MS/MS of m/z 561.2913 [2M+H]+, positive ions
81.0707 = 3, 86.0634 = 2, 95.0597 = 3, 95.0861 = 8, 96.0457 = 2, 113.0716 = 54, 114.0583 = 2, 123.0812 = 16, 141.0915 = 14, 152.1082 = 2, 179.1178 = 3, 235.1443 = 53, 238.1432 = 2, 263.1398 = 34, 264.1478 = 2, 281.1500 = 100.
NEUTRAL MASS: 280.1423
FORMULA: C14H20N2O4
PRECURSOR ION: C28H41N4O8+
SMILES: C1CC(C(=O)O)CCC1CC(=O)Nc1c(C)noc1C
INSTRUMENT: Bruker timsTOF Pro 2
COLLISION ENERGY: 40 eV
CCS: 223.0
